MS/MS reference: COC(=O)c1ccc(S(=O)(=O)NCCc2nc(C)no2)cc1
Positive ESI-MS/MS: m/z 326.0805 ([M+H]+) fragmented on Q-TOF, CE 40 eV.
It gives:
135.0447 100 C8H7O2+
103.0181 56 C7H3O+
111.0556 28 C5H7N2O+
196.0067 25 C8H6NO3S+
132.0449 20
163.0503 19
120.0211 17
77.0388 13 C6H5+
75.0231 13 C6H3+
119.0127 7 C7H3O2+
99.0558 6 C4H7N2O+
199.0058 5 C8H7O4S+
183.0116 5 C8H7O3S+
107.0492 5 C7H7O+
294.0556 4 C12H12N3O4S+
230.0922 4
151.9925 3
105.0328 3 C7H5O+
83.0239 2 C3H3N2O+
155.0164 2 C7H7O2S+
